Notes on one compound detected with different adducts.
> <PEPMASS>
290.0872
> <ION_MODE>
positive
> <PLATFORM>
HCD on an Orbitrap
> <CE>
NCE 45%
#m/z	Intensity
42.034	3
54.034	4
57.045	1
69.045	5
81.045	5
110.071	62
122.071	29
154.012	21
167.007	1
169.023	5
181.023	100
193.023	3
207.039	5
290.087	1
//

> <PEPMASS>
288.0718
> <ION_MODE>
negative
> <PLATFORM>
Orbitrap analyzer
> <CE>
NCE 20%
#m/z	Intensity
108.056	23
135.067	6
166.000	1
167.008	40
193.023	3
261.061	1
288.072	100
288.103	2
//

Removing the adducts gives 289.0799 from 290.0872 as [M+H]+, 289.0791 from 288.0718 as [M-H]-.
FORMULA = C13H12FN5S
FRAGMENTS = from the [M-H]- precursor, 193.023 C9H6FN2S-, 167.008 C7H4FN2S-, 135.067 C6H7N4-, 108.056 C5H6N3-
SMILES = Cc1nc(C2CN(c3nc4cccc(F)c4s3)C2)n[nH]1
